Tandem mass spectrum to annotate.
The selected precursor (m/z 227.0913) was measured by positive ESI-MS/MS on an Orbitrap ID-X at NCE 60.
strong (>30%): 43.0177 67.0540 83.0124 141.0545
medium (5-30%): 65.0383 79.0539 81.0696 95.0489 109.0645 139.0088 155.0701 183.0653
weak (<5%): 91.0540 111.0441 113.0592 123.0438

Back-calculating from [M+H]+, 227.0913 - 1.0073 yields a neutral mass of 226.0840 Da.
5 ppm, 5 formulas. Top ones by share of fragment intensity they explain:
C11H14O5 -0.4 ppm, 97%
C9H16F2O2S +0.5 ppm, 65%
C7H10F4N4 -0.6 ppm, 21%
C6H15ClN4O3 +3.3 ppm, 35%
C12H18S2 -4.3 ppm, 22%
The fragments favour C11H14O5 (-0.4 ppm; RDBE 5).
Sub-formulas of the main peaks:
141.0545 C7H9O3+, loss of C4H6O2
95.0489 C6H7O+, loss of C5H8O4
83.0124 C4H3O2+, loss of C7H12O3
67.0540 C5H7+, loss of C6H8O5
43.0177 C2H3O+, loss of C9H12O4
For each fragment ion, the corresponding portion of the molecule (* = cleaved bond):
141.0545 *Cc1c(*)oc(=O)c(C)c1O
Identified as Cc1c(O)c2c(oc1=O)C(C)(O)C(C)OC2 (molecular formula C11H14O5).
